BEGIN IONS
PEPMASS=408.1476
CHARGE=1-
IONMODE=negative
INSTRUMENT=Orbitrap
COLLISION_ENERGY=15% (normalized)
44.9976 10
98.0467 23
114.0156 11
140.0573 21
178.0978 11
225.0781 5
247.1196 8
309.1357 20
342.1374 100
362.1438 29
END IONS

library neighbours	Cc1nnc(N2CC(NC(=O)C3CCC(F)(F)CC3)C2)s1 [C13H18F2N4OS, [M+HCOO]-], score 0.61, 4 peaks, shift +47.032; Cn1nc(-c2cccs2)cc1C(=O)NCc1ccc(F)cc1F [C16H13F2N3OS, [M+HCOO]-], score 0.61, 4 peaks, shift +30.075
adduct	[M+HCOO]-
candidate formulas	C11H21N7O7 (-2.3 ppm), C15H18F5N5 (+3.2 ppm), C17H19F2N5O2 (-3.5 ppm); 37 CHNOPSFCl formulas within 5 ppm
formula	C17H19F2N5O2
